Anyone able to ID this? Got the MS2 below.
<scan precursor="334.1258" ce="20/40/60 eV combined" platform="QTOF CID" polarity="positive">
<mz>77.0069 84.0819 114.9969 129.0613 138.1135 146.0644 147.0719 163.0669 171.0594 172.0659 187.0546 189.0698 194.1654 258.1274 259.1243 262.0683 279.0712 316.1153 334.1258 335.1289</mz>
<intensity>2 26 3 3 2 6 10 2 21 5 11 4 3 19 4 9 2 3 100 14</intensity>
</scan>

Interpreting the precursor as [M+H]+ gives M = 334.1258 - 1.0073, i.e. 333.1185 Da.
Of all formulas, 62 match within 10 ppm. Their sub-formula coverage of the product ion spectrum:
C11H17F2N7OS +0.6 ppm, 86%
C13H23N3O3S2 +1.3 ppm, 89%
C12H25ClFNO4S +2.5 ppm, 79%
C11H25FNO5PS +3.0 ppm, 86%
C9H22F2N5O2PS -4.4 ppm, 78%
The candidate C13H23N3O3S2 wins on explained fragment intensity; error +1.3 ppm, RDBE 4.
Fragment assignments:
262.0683 C9H16N3O2S2+, loss of C4H8O
258.1274 C11H20N3O2S+, loss of C2H4OS
187.0546 C7H11N2O2S+, loss of C6H13NOS
171.0594 C7H11N2OS+, loss of C6H13NO2S
147.0719 C6H13NOS+, loss of C7H11N2O2S
146.0644 C6H12NOS+, loss of C7H12N2O2S
84.0819 C5H10N+, loss of C8H14N2O3S2
Putative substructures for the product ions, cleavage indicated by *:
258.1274 *N(CC(*)(C)C)S(=O)(=O)c1cn(CC(C)C)cn1
187.0546 *S(=O)(=O)c1cn(CC(C)C)cn1
147.0719 *N1CCS(=O)C(C)(C)C1
146.0644 *N1CCS(=O)C(C)(C)C1
Solution: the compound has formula C13H23N3O3S2 and SMILES CC(C)Cn1cnc(S(=O)(=O)N2CCS(=O)C(C)(C)C2)c1.
